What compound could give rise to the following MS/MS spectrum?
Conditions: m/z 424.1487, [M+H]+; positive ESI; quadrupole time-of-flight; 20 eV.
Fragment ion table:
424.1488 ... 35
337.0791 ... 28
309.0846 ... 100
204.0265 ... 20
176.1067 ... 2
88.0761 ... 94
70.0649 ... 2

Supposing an [M+H]+ ion, M works out to 424.1487 - 1.0073 = 423.1414 Da.
Within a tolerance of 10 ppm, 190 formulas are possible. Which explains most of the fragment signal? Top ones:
C16H22N7O5P -1.4 ppm, 100%
C16H26ClN3O8 +1.4 ppm, 100%
C17H22ClN7O4 -1.8 ppm, 100%
C15H26N3O9P +1.8 ppm, 100%
C20H20F3N3O4 +2.0 ppm, 100%
Same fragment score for C20H20F3N3O4 and C16H22N7O5P; reported formula C20H20F3N3O4 (error +2.0 ppm, RDBE 11).
Assigned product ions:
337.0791 C16H12F3N2O3+, loss of morpholine (C4H9NO)
309.0846 C15H12F3N2O2+, loss of C5H9NO2
204.0265 C8H5F3NO2+, loss of C12H16N2O2
88.0761 C4H10NO+, loss of C16H11F3N2O3
Verdict: c1ccccc1C(NC(=O)c1ccc(OCC(F)(F)F)nc1)C(=O)N1CCOCC1 (formula C20H20F3N3O4).
